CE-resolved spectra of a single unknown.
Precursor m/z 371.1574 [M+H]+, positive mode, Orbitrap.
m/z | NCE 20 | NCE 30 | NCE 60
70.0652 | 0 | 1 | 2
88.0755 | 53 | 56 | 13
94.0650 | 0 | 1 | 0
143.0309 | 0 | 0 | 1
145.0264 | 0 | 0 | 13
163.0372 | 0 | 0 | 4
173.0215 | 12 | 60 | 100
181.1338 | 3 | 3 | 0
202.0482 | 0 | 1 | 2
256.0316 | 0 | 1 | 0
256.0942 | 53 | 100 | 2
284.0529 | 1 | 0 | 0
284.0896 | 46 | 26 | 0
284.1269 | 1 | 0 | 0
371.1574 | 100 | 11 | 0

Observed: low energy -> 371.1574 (C18H22F3N2O3+) base peak; high energy -> 173.0215 (C8H4F3O+) base peak.
Fragments	284.0896 C14H13F3NO2+; 256.0942 C13H13F3NO+; 173.0215 C8H4F3O+; 145.0264 C7H4F3+; 88.0755 C4H10NO+
Formula	C18H21F3N2O3
Smiles	O=C(c1cccc(C(F)(F)F)c1)N1CCC(C(=O)N2CCOCC2)CC1
